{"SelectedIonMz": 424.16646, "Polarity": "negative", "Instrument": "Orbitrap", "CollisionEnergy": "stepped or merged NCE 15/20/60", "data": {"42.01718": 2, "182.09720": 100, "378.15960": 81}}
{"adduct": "[M+HCOO]-", "candidate_formulas": "C18H31Cl2NO3 (+0.4 ppm), C25H21N3O (-0.5 ppm), C11H28Cl2FN7O2 (+4.5 ppm); 40 CHNOPSFCl formulas within 5 ppm", "formula": "C25H21N3O", "precursor_ion": "C26H22N3O3-", "fragments": "378.15960 C25H20N3O-, 182.09720 C13H12N-", "smiles": "c1(CC(=O)Nc2ccc(-c3cccnc3)cc2)ccc(-c2ccnc(C)c2)cc1", "name": "Wnt-C59"}
